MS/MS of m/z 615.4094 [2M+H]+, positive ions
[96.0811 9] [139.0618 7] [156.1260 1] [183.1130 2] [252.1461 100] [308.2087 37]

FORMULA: C15H25N5O2
PRECURSOR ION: C30H51N10O4+
FRAGMENTS: 308.2087 C15H26N5O2+; 252.1461 C11H18N5O2+; 139.0618 C5H7N4O+; 96.0811 C6H10N+
RDBE: 6
SMILES: n1(C(C)(C)C)cnc(C(=O)N2CCOC3CCN(C)CC32)n1
INSTRUMENT: Bruker timsTOF Pro 2
COLLISION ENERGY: 60 eV
CCS: 258.5
